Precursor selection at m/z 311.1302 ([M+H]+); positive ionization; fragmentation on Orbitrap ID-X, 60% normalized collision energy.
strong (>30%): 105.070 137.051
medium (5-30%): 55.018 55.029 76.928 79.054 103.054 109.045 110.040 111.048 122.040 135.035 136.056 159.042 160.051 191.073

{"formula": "C17H15FN4O", "smiles": "Cc1ccc(Cc2n[nH]c(Nc3ccccc3F)nc2=O)cc1"}
